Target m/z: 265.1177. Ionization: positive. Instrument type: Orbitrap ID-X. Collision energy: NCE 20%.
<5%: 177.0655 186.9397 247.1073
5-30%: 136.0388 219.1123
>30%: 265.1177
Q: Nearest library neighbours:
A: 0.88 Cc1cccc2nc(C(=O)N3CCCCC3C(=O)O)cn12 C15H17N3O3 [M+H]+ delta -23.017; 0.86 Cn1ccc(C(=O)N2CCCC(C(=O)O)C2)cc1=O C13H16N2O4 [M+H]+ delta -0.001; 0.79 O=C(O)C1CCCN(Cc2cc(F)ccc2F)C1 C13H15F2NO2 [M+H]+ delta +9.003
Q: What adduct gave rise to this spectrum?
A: [M+H]+
Q: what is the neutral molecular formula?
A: C13H16N2O4
Q: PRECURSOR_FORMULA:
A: C13H17N2O4+
Q: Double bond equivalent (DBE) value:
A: 7
Q: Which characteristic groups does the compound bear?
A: carboxylic acid, amide, pyridine, piperidine
Q: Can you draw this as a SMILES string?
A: Cn1ccc(C(=O)N2CCC(C(=O)O)CC2)cc1=O
